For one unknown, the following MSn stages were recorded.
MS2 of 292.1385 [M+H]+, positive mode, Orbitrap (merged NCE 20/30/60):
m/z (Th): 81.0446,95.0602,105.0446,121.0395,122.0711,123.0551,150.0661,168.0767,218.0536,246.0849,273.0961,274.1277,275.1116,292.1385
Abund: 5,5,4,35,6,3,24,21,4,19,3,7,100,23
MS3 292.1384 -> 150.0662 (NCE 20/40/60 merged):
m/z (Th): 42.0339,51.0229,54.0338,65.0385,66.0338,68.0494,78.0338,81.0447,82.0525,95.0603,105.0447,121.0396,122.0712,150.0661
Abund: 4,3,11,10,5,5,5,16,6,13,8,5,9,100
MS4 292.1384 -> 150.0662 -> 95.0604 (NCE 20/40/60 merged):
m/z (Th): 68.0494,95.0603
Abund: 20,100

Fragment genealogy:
C11H17F3N5O+ -(C4H9F3N2)-> C7H8N3O+ -(C2HNO)-> C5H7N2+
Formula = C11H16F3N5O
Smiles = NCCC(NC(=O)c1n[nH]c2c1CNCC2)C(F)(F)F
